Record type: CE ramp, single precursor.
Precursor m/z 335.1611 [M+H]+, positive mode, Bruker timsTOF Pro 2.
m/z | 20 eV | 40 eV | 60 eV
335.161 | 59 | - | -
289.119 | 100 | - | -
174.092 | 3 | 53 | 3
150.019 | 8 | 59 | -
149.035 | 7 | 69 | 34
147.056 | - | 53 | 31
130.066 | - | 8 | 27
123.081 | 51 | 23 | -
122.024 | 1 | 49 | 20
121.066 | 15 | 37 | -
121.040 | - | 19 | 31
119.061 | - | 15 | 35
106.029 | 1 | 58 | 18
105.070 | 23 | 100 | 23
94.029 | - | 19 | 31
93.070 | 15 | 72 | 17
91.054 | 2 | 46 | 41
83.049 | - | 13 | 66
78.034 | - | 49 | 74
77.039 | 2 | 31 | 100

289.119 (C15H17N2O4+) rules the low-energy spectrum, and 77.039 (C6H5+) rules the high-energy one.
Fragment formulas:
289.119 C15H17N2O4+; 174.092 C11H12NO+; 150.019 C7H4NO3+; 149.035 C7H5N2O2+; 147.056 C8H7N2O+; 130.066 C9H8N+; 123.081 C8H11O+; 122.024 C6H4NO2+
What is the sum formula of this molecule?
C17H22N2O5
Connectivity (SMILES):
CCOC1CC(NC(=O)c2ccnc(C(=O)O)c2)C12CCOCC2
